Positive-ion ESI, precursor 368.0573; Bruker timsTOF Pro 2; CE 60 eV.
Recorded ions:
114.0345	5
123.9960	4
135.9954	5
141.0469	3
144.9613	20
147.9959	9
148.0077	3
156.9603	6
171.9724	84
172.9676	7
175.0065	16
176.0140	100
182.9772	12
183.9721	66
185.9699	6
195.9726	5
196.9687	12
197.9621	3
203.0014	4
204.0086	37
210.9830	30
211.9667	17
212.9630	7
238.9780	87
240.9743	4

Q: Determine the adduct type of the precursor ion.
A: [M+H]+
Q: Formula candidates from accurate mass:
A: C9H15Cl2N9OS (+0.8 ppm), C16H15Cl2N3O3 (+2.7 ppm), C11H12ClF6N3O2 (-6.0 ppm), C10H13F4NO9 (-7.1 ppm); 141 CHNOPSFCl formulas within 10 ppm
Q: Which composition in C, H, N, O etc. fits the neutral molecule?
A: C16H15Cl2N3O3
Q: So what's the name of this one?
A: 1-[1-(2,4-dichlorophenyl)-1H-pyrazole-4-carbonyl]piperidine-3-carboxylic acid
Q: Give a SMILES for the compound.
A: N1(C(=O)c2cnn(-c3ccc(Cl)cc3Cl)c2)CCCC(C(=O)O)C1
